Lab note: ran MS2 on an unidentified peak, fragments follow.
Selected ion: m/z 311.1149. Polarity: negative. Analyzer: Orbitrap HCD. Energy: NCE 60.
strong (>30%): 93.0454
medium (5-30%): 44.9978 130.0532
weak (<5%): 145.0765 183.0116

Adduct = [M+HCOO]-
Fragments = 130.0532 C8H6N2-, 93.0454 C5H5N2-
Formula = C15H14N4O
Rdbe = 11
Groups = urea, benzene ring, pyridine, indole
Smiles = Cn1ccc2cc(NC(=O)Nc3cccnc3)ccc21
